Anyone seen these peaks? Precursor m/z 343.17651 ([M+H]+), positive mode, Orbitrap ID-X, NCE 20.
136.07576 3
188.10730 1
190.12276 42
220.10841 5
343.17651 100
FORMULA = C18H22N4O3
PRECURSOR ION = C18H23N4O3+
SMILES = COc1ccccc1N1CCC(NC(=O)c2ccc(=O)n(C)n2)CC1
